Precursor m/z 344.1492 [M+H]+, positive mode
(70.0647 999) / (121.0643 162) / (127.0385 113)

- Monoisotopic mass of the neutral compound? 343.1420
- MolecularFormula: C19H21NO5
- Fragment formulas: 127.0385 C6H7O3+, 121.0643 C8H9O+, 70.0647 C4H8N+
- Signature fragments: 70.0647 = pyrrolinium (proline/pyrrolidine immonium)
- Tentative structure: COc1cccc(CC(=O)N2CCC(Oc3cc(C)oc(=O)c3)C2)c1
- Instrument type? Orbitrap ID-X
- Energy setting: 60% (normalized)
